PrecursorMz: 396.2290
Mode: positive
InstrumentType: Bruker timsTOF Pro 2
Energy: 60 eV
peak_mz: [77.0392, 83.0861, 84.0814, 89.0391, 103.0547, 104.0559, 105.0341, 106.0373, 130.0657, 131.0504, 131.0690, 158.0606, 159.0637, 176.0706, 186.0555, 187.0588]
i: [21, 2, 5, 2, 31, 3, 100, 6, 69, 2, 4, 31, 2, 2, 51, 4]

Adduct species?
[M+H]+
Mass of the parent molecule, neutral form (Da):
395.2209
Precursor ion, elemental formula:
C23H30N3O3+
Determine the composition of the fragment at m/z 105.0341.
C7H5O+
Diagnostic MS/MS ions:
84.0814 = tetrahydropyridinium (piperidine type); 77.0392 = phenyl
MolecularFormula:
C23H29N3O3
Double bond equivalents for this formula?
11
Functional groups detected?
amide, benzene ring, piperidine
Output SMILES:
C1CN(C(=O)c2nc(C)oc2-c2ccccc2)CCC1NC(=O)CC1CCCC1
